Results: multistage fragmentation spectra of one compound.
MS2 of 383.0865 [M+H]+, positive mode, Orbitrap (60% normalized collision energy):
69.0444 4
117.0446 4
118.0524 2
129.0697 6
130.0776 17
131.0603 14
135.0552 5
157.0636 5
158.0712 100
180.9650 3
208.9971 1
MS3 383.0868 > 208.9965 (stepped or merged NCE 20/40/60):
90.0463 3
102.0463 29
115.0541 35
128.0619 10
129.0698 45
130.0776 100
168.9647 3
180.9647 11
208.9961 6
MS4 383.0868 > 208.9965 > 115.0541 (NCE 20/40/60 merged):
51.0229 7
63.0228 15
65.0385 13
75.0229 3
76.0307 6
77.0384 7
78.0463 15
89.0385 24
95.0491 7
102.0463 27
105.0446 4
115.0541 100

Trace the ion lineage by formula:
C19H20BrN4+ -(C9H10N4)-> C10H10Br+ -(CH3Br)-> C9H7+
So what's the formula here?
C19H19BrN4
Annotated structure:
Brc1cccc(C2(CNC(c3cccnc3)c3ncc[nH]3)CC2)c1
